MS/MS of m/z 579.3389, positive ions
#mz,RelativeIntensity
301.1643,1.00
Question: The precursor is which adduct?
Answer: [2M+Na]+
Question: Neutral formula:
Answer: C14H22N4O2
Question: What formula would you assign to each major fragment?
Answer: 301.1643 C14H22N4NaO2+
Question: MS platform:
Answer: Bruker timsTOF Pro 2
Question: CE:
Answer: 40 eV
Question: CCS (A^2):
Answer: 245.8
